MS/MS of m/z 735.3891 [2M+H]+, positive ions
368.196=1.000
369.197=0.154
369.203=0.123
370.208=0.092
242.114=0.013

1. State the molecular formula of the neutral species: C21H25N3O3
2. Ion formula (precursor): C42H51N6O6+
3. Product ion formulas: 368.196 C21H26N3O3+
4. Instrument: Bruker timsTOF Pro 2
5. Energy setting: 20 eV
6. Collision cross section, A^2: 285.7
